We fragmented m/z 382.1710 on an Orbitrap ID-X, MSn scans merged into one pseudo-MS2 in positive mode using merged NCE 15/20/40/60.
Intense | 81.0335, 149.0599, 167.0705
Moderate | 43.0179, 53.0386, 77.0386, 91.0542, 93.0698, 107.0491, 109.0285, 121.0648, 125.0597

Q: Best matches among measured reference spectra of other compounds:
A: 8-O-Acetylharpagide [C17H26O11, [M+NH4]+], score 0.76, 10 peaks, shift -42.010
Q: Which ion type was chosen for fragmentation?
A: [M+NH4]+
Q: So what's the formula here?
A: C15H24O10
Q: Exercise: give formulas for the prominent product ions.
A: 167.0705 C9H11O3+, 149.0599 C9H9O2+, 121.0648 C8H9O+, 81.0335 C5H5O+, 43.0179 C2H3O+
Q: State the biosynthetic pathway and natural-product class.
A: Terpenoids; Monoterpenoids
Q: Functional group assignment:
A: alcohol, glycoside
Q: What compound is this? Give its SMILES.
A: CC1(O)CC(O)C2(O)C=COC(OC3OC(CO)C(O)C(O)C3O)C12
Q: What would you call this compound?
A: Harpagide
